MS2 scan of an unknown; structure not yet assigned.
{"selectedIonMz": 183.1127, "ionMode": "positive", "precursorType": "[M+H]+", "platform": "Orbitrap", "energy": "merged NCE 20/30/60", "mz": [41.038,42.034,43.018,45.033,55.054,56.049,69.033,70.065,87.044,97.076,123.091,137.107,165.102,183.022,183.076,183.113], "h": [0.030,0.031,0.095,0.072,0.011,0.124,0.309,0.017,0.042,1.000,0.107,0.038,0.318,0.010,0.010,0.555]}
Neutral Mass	182.1055
Fragments	165.102 C9H13N2O+, 97.076 C5H9N2+, 69.033 C4H5O+
Formula	C9H14N2O2
Groups	carboxylic acid, pyrazole
Smiles	Cc1cc(C)n(C(C)CC(=O)O)n1
